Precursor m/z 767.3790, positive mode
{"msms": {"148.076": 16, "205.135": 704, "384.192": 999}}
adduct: [2M+H]+
formula: C21H25N3O4
fragments: 384.192 C21H26N3O4+; 205.135 C12H17N2O+
smiles: CNC(=O)c1ccc(CN(C)C(C)C(=O)Nc2ccc3c(c2)OCCO3)cc1
name: 4-[({1-[(2,3-dihydro-1,4-benzodioxin-6-yl)carbamoyl]ethyl}(methyl)amino)methyl]-N-methylbenzamide
instrument: Bruker timsTOF Pro 2
collision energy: 40 eV
ccs: 273.1
